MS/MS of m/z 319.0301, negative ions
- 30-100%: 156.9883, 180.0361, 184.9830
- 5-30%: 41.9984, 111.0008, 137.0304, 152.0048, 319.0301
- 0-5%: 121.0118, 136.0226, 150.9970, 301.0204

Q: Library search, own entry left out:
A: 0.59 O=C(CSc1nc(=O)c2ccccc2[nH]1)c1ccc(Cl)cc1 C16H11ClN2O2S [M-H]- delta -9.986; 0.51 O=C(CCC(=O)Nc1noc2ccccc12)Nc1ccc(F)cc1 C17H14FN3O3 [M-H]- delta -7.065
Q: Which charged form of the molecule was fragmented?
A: [M-H]-
Q: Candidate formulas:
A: C16H14ClO3P (+1.5 ppm), C10H15F3O4S2 (+3.1 ppm), C15H13ClN2O2S (-3.9 ppm), C7H15Cl2FN6OS (-4.8 ppm); 43 CHNOPSFCl formulas within 5 ppm
Q: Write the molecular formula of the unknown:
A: C15H13ClN2O2S
Q: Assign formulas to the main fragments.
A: 184.9830 C8H6ClOS-; 180.0361 C8H8N2OS-; 156.9883 C7H6ClS-
Q: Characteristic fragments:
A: 41.9984 = cyanate
Q: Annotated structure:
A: O=C(CSc1nc(=O)[nH]c2c1CCC2)c1ccc(Cl)cc1
Q: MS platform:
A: Orbitrap ID-X, MSn scans merged into one pseudo-MS2
Q: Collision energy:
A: merged NCE 20/30/40/60
